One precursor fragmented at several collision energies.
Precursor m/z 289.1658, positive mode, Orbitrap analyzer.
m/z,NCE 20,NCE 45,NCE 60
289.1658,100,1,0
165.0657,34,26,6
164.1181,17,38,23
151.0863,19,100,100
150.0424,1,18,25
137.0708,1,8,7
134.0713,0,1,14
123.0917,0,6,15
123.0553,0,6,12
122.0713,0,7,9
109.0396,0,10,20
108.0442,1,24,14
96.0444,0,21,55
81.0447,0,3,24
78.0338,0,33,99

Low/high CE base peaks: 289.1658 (C15H21N4O2+) / 151.0863 (C8H11N2O+).
1. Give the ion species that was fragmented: [M+H]+
2. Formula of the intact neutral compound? C15H20N4O2
3. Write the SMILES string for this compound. COc1cccnc1N(C)C(=O)c1cc(C(C)C)nn1C
